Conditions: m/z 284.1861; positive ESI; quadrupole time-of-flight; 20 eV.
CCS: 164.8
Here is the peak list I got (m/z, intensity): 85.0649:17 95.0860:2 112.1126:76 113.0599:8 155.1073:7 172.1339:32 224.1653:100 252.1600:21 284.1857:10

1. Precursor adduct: [M+H]+
2. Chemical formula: C15H25NO4
3. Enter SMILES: COC(=O)C1(NC(=O)C2CCOCC2)CCCCCC1
